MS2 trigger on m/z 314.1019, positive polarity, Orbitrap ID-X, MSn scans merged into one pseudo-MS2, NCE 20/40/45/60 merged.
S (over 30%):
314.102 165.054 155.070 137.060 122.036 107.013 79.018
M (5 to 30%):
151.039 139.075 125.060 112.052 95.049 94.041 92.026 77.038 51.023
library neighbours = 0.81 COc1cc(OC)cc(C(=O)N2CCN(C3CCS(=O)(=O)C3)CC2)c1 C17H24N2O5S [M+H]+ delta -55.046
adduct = [M+H]+
candidate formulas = C9H16F5NO5 (-0.8 ppm), C17H15NO5 (-1.3 ppm), C7H17Cl2N9O (+4.2 ppm), C8H14F3N7OS (+4.3 ppm); 25 CHNOPSFCl formulas within 5 ppm
formula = C17H15NO5
fragments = 165.054 C9H9O3+, 139.075 C8H11O2+, 137.060 C8H9O2+, 122.036 C7H6O2+, 77.038 C6H5+
class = Organoheterocyclic compounds / Isocoumarans
smiles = COc1cc(OC)cc(C(=O)Nc2ccc3c(c2)COC3=O)c1
